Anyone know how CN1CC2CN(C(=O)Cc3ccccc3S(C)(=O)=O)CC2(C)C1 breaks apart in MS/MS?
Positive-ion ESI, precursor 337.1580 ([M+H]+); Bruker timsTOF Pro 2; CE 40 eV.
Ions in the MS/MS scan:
ions:
  169.0327: 100
  337.1588: 56
  141.1396: 32
  139.1238: 14
  197.0275: 8
  110.0974: 5
  107.0502: 3
  96.0816: 3
  224.0749: 2
